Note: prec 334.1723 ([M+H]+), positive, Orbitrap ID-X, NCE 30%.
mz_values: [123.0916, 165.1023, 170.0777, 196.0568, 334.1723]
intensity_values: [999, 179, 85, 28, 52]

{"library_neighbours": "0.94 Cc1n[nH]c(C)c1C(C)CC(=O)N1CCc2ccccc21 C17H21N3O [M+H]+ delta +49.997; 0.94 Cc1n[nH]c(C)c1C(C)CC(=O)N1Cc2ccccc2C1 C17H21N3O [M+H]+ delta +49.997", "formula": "C18H21F2N3O", "rdbe": "9", "smiles": "Cc1n[nH]c(C)c1C(C)CC(=O)N1CCc2c(F)ccc(F)c2C1"}
